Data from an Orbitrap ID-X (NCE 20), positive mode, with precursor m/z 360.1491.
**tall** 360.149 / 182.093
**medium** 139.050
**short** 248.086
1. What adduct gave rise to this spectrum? [M+H]+
2. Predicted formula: C17H21N5O2S
3. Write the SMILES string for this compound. COc1nn(C)cc1C(=O)NCCn1nc(C)c(-c2cccs2)c1C
